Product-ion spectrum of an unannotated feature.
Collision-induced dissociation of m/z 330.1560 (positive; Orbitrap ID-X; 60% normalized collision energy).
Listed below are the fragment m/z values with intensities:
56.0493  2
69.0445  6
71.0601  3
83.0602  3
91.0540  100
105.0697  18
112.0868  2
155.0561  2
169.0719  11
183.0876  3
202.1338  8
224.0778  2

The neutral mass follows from [M+H]+ as 330.1560 - 1.0073 = 329.1487 Da.
Accurate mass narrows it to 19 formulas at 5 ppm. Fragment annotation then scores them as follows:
C16H19N5O3 -0.2 ppm, 100%
C11H20ClN9O +2.4 ppm, 94%
C10H20N9O2P +2.9 ppm, 99%
C13H20FN5O4 -3.7 ppm, 100%
Tied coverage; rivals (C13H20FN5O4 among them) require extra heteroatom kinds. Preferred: C16H19N5O3, -0.2 ppm, RDBE 10.
So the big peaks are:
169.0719 C6H9N4O2+, loss of C10H11NO
105.0697 C8H9+, loss of C8H11N5O3
91.0540 C7H7+, loss of C9H13N5O3; benzyl/tropylium
69.0445 C3H5N2+, loss of C13H15N3O3
Fragmentation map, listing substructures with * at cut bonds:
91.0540 *Cc1ccccc1
Compound: 1-benzyl-4-(4,6-dimethoxy-1,3,5-triazin-2-yl)piperazin-2-one. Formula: C16H19N5O3. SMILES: COc1nc(OC)nc(N2CCN(Cc3ccccc3)C(=O)C2)n1.
